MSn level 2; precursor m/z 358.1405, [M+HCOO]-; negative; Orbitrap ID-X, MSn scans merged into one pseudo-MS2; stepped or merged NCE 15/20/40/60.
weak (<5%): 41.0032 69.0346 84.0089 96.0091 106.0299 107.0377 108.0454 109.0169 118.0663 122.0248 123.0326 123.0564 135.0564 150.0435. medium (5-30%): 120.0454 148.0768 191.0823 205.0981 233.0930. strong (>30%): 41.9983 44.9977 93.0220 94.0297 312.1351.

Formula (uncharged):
C17H19N3O3
Detected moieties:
amide; alcohol; pyridine
Any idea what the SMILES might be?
O=C(NCC(O)c1ccccn1)c1ccnc(OCC2CC2)c1
